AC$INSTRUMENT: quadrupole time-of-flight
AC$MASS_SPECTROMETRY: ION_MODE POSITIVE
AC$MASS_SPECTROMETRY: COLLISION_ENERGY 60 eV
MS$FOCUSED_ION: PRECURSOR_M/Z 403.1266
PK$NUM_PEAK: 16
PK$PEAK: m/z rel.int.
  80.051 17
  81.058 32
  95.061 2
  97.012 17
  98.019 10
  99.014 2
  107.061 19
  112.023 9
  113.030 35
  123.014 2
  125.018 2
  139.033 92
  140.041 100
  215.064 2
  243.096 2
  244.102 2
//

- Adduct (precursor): [M+H]+
- The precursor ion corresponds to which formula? C19H23N4O2S2+
- Interpret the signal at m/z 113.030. C5H7NS+
- Neutral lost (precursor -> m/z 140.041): C13H15N2O2S
- Which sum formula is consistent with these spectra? C19H22N4O2S2
- Determine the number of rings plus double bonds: 11
- Substructure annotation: sulfonamide, benzene ring, pyrazole, thiazole
- Predicted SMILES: c1(C2CCc3nc(N(C)S(=O)(=O)c4cnn(CC)c4)sc3C2)ccccc1
